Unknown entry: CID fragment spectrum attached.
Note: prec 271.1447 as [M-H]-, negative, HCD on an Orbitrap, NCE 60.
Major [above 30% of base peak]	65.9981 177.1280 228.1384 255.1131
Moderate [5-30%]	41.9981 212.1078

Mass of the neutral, [M-H]- basis: 271.1447 + 1.0073 = 272.1520 Da
How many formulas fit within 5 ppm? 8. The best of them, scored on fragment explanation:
C16H20N2O2 -1.8 ppm, 100%
C7H22FN6O2P -2.3 ppm, 62%
C8H22ClFN6O -2.9 ppm, 55%
C9H17FN8O +3.8 ppm, 70%
Fragment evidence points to C16H20N2O2; deviation -1.8 ppm, 8 rings plus double bonds.
Breaking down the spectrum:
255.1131 C15H15N2O2-, loss of CH4
228.1384 C15H18NO-, loss of isocyanic acid (CHNO)
212.1078 C14H14NO-, loss of C2H5NO
177.1280 C12H17O-, loss of C4H2N2O
65.9981 C3NO-, loss of C13H19NO
41.9981 CNO-, loss of C15H19NO; cyanate
Bond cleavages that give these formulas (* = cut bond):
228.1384 *C(C#N)=Cc1cc(C(C)C)c(O)c(C(C)C)c1
177.1280 *c1cc(C(C)C)c(O)c(C(C)C)c1
65.9981 *C=C(*)C(N)=O
The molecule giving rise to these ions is CC(C)c1cc(C=C(C#N)C(N)=O)cc(C(C)C)c1O (C16H20N2O2).
